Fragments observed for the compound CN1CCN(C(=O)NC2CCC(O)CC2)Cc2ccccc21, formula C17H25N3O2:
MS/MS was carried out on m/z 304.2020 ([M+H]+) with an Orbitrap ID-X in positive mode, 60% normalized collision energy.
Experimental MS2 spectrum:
44.0493 (12, C2H6N+), 87.0551 (11, C3H7N2O+), 120.0806 (37, C8H10N+), 121.0885 (12, C8H11N+), 131.0729 (49, C9H9N+), 132.0807 (12, C9H10N+), 134.0964 (75, C9H12N+), 146.0964 (100, C10H12N+)
